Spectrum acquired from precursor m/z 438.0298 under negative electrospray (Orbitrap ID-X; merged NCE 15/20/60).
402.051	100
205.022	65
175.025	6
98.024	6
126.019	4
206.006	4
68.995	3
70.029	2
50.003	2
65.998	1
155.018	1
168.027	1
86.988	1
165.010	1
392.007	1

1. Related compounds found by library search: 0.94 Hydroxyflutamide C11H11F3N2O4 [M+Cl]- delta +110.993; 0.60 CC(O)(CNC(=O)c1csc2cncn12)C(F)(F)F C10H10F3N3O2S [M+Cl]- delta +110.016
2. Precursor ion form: [M+Cl]-
3. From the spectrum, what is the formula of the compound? C13H11F6N3O5
4. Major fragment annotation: 126.019 C5H4NO3-, 98.024 C4H4NO2-
5. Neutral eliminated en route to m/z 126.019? C8H7ClF6N2O2
6. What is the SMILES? CC(O)(CNC(=O)C(F)(F)F)C(=O)Nc1ccc([N+](=O)[O-])c(C(F)(F)F)c1
7. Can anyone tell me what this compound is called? Topilutamide
